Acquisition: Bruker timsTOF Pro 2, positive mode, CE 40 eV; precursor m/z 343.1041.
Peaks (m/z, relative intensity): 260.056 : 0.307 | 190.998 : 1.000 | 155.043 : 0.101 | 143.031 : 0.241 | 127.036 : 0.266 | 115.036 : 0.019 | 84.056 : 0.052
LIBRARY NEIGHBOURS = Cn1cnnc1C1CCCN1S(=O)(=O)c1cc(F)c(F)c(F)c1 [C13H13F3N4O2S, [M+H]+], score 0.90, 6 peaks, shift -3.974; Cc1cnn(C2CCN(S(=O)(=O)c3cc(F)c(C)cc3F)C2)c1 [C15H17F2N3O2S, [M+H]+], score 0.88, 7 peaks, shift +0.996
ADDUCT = [M+H]+
FORMULA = C14H16F2N4O2S
SMILES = c1nnc(C2CCCN2S(=O)(=O)c2cc(F)c(C)cc2F)n1C
